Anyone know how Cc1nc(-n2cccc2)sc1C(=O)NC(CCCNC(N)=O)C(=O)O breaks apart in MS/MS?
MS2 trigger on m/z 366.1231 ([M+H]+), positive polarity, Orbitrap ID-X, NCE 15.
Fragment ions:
DOMINANT (above 30% of base peak): 191.0274, 349.0962 | INTERMEDIATE (5-30%): 113.0709 | MINOR (below 5%): 79.0211
